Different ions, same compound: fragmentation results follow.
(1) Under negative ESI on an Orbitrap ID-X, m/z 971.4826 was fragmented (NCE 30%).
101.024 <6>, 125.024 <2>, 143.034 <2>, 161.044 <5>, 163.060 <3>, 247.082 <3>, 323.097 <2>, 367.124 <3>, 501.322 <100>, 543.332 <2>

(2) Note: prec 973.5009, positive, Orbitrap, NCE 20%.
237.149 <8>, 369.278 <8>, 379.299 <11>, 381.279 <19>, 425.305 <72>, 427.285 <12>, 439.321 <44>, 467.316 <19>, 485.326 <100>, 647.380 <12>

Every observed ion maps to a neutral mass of 972.4899 from 971.4826 as [M-H]-, 972.4936 from 973.5009 as [M+H]+.
Formula: C48H76O20
Fragments: from the [M+H]+ precursor, 647.380 C36H55O10+; 485.326 C30H45O5+; 467.316 C30H43O4+; 439.321 C29H43O3+; 237.149 C14H21O3+
Class: Lipids and lipid-like molecules > Steroids and steroid derivatives
Np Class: Terpenoids > Triterpenoids > Lupane triterpenoids
Smiles: C=C(C)C1CCC2(C(=O)OC3OC(COC4OC(CO)C(OC5OC(C)C(O)C(O)C5O)C(O)C4O)C(O)C(O)C3O)CCC3(C)C(CC(O)C4C5(C)C(CC(=O)O)OC(C)(C)C5CCC43C)C12
Name: Isochiisanoside
Reported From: Eleutherococcus divaricatus, Eleutherococcus sessiliflorus, Eleutherococcus senticosus
